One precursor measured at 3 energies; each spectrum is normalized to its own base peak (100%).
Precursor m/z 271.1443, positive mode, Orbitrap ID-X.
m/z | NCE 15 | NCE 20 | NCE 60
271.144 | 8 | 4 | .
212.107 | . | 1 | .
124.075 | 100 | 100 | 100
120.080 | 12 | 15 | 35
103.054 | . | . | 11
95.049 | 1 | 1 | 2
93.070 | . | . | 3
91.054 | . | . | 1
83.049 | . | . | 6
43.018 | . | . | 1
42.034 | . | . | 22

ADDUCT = [M+H]+
FRAGMENTS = 124.075 C7H10NO+, 120.080 C8H10N+, 103.054 C8H7+, 42.034 C2H4N+
FORMULA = C16H18N2O2
SMILES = Cc1ccc(C2NC(Cc3ccccc3)C(=O)N2C)o1
